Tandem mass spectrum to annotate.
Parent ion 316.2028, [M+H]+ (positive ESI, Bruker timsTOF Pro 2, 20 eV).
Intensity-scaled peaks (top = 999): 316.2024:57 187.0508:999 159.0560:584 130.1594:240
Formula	C18H25N3O2
Smiles	CC(C)CN(CC(C)C)C(=O)Cn1ncc2ccccc2c1=O
